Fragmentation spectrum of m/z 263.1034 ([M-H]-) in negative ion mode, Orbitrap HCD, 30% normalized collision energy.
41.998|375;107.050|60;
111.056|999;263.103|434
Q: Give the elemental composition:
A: C13H16N2O4
Q: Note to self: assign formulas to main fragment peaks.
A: 111.056 C5H7N2O-, 107.050 C7H7O-, 41.998 CNO-
Q: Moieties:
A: carboxylic acid; secondary amine; carbamate; benzene ring; piperazine
Q: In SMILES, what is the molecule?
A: O(Cc1ccccc1)C(=O)N1CCNC(C(=O)O)C1
